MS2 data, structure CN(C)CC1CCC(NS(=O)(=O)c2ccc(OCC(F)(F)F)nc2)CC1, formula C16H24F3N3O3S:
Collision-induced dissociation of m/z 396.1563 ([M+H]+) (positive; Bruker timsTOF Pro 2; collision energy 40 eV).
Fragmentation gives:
(67.0548, 3) [C5H7+]
(93.0213, 6) [C5H3NO+]
(93.0704, 8) [C7H9+]
(95.0859, 100) [C7H11+]
(107.0371, 2) [C6H5NO+]
(176.0327, 30) [C7H5F3NO+]
(192.0274, 2)
(194.0427, 4)
(204.0387, 27)
(239.9942, 40) [C7H5F3NO3S+]
(257.0207, 7)
(396.1568, 50) [C16H25F3N3O3S+]
CCS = 202.0
